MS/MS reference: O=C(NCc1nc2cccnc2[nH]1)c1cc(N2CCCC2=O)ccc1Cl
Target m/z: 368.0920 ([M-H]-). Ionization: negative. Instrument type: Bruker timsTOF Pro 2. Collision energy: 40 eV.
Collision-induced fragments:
strong (>30%): 173.047 [C8H5N4O-] 118.042 [C6H4N3-]
medium (5-30%): 145.052 [C7H5N4-] 332.117 [C18H14N5O2-]
weak (<5%): 368.091 [C18H15ClN5O2-] 305.106 [C17H13N4O2-]
